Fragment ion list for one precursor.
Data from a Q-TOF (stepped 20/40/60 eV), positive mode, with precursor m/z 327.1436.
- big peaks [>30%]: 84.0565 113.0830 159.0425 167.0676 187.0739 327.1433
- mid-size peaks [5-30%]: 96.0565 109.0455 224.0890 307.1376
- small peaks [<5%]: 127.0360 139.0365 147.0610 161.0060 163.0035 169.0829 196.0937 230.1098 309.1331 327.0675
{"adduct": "[M+H]+", "formula": "C15H17F3N4O", "smiles": "Cn1cnnc1CNC(=O)C(C)(C)c1cccc(C(F)(F)F)c1"}
